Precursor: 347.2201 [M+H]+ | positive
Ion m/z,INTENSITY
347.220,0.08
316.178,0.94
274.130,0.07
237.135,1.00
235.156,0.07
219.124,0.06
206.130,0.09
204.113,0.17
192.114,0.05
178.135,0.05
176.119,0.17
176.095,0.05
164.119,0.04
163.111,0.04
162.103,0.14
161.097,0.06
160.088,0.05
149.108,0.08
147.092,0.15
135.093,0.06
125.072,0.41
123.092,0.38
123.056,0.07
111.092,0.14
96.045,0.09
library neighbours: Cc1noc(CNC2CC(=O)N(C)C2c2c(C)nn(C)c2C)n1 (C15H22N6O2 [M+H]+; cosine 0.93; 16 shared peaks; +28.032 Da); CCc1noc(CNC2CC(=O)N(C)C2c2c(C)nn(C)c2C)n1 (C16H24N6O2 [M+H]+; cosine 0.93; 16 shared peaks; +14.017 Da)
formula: C17H26N6O2
fragments: 316.178 C16H22N5O2+; 237.135 C11H17N4O2+; 125.072 C6H9N2O+
rdbe: 8
smiles: CCCc1noc(CNC2CC(=O)N(C)C2c2c(C)nn(C)c2C)n1
instrument: Bruker timsTOF Pro 2
collision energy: 20/40/60 eV combined
ccs: 180.6
